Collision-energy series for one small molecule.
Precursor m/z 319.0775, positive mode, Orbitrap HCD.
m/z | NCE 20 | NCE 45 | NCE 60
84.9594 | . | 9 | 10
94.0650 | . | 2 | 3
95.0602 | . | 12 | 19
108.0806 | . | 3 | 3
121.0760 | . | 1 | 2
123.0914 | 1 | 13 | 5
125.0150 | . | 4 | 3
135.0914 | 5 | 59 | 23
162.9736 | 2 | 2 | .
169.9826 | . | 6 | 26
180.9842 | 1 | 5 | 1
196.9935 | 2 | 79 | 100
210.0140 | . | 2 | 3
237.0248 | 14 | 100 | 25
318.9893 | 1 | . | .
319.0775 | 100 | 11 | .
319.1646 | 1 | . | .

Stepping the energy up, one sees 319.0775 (C15H16ClN4S+) lose its lead to 196.9935 (C8H6ClN2S+).
Adduct	[M+H]+
Fragments	237.0248 C11H10ClN2S+, 196.9935 C8H6ClN2S+, 169.9826 C7H5ClNS+, 135.0914 C8H11N2+, 123.0914 C7H11N2+, 95.0602 C5H7N2+
Formula	C15H15ClN4S
Smiles	Cc1cnn(CC2CN(c3nc4c(Cl)cccc4s3)C2)c1
